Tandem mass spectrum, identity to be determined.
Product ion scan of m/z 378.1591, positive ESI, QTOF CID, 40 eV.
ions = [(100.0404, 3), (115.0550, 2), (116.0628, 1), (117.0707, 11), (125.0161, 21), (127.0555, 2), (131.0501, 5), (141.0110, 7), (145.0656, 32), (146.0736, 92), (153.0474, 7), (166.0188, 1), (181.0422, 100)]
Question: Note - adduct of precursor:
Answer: [M+H]+
Question: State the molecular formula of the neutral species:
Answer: C19H24ClN3O3
Question: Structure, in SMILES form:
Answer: CC(C)(C)c1noc(CCC(=O)NC2CCCOc3c(Cl)cccc32)n1
